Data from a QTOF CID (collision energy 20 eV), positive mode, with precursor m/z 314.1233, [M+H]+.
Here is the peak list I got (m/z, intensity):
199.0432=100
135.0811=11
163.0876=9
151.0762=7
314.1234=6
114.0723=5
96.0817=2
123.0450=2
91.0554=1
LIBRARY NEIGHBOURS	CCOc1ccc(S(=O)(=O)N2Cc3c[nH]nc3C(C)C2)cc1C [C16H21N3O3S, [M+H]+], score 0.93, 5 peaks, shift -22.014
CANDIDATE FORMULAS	C12H21F2NO4S (+0.3 ppm), C11H19F3N3O2P (-2.2 ppm), C15H20FNO3S (+3.9 ppm), C8H21ClN7O2P (-7.2 ppm), C12H16FN5O4 (-8.3 ppm); 37 CHNOPSFCl formulas within 10 ppm
FORMULA	C15H20FNO3S
GROUPS	sulfonamide; benzene ring; piperidine; pyrrolidine
SMILES	O(CC)c1ccc(S(=O)(=O)N2CC3C(CF)C3C2)cc1C
